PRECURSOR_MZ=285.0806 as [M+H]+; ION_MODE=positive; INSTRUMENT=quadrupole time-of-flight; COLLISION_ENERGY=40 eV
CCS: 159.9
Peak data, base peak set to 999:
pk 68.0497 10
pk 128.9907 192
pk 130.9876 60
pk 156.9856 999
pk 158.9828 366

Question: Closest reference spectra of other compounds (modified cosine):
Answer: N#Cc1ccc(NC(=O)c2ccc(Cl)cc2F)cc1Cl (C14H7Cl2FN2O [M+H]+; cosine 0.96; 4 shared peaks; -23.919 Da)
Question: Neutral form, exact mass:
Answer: 284.0728
Question: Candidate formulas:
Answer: C13H14ClFN2O2 (+1.9 ppm), C11H18F2O2S2 (+6.0 ppm), C9H18FN2O3PS (-9.3 ppm); 40 CHNOPSFCl formulas within 10 ppm
Question: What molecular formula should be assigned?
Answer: C13H14ClFN2O2
Question: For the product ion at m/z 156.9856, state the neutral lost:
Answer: C6H12N2O
Question: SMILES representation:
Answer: O=C(c1cccc(F)c1Cl)N1CCOC2CNCC21
